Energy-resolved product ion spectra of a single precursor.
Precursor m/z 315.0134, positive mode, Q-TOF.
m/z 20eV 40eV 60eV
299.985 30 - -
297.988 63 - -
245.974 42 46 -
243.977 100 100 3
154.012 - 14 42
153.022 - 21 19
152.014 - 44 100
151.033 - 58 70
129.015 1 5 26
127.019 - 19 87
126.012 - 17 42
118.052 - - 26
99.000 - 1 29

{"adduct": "[M+H]+", "formula": "C11H11ClN4OS2", "smiles": "NC(=O)CCSc1nnc(Nc2ccccc2Cl)s1"}
